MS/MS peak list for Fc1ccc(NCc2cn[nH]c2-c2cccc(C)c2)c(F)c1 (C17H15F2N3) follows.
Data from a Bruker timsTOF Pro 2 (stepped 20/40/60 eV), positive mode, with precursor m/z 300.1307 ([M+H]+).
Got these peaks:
300.1313 694 C17H16F2N3+
171.0922 999 C11H11N2+
159.0921 97 C10H11N2+
156.0682 105 C10H8N2+
155.0626 96 C10H7N2+
154.0654 173 C11H8N+
144.0811 328
143.0722 84
142.0468 159 C7H6F2N+
130.0654 218
127.0545 136
117.0704 119
115.0544 95
91.0545 113 C7H7+
CCS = 173.4
